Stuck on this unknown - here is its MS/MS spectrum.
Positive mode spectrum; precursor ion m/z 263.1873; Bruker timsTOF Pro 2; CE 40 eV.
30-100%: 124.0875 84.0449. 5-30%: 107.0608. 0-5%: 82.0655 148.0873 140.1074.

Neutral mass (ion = [M+H]+): 263.1873 - 1.0073 = 262.1800 Da.
Filtering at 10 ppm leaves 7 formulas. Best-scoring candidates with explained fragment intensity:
C14H22N4O +2.5 ppm, 100%
C12H27N2O2P -3.8 ppm, 93%
C7H19FN10 +8.4 ppm, 93%
The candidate C14H22N4O wins on explained fragment intensity; error +2.5 ppm, RDBE 6.
Consistent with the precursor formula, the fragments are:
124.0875 C6H10N3+, loss of C8H13NO
107.0608 C6H7N2+, loss of C8H16N2O
84.0449 C4H6NO+, loss of C10H17N3
Correct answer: Cc1cc(C)nc(NC2CC(=O)N(C(C)(C)C)C2)n1 with formula C14H22N4O
